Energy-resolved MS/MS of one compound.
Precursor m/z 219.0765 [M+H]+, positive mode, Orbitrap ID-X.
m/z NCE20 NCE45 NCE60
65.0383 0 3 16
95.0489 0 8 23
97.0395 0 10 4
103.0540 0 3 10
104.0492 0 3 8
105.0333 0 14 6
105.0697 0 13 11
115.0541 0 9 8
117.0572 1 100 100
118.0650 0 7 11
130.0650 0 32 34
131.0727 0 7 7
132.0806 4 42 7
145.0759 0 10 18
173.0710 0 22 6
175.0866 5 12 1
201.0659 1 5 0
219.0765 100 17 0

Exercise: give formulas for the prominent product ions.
175.0866 C10H11N2O+, 173.0710 C10H9N2O+, 145.0759 C9H9N2+, 105.0333 C7H5O+, 97.0395 C4H5N2O+, 95.0489 C6H7O+
Q: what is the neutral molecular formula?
C11H10N2O3
Resolved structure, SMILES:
Cc1c[nH]c(=O)n1-c1ccc(C(=O)O)cc1
